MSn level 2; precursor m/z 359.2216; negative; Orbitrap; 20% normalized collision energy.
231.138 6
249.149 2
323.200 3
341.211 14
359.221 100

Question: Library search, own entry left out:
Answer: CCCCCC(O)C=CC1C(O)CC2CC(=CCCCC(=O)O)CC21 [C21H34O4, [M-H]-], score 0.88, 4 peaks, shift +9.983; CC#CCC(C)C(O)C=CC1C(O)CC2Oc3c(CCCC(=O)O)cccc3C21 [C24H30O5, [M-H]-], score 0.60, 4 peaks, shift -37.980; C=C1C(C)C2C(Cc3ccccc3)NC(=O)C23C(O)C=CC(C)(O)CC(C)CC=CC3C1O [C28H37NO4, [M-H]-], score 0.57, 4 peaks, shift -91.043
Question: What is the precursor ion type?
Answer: [M-H]-
Question: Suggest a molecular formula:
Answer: C22H32O4
Question: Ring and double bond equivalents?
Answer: 7
Question: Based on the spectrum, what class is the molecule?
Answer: Lipids and lipid-like molecules > Fatty Acyls > Eicosanoids
Question: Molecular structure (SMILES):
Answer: OC1CC2CC(=CCCCC(=O)O)CC2C1C=CC(O)C(C)CC#CC
Question: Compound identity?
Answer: Iloprost
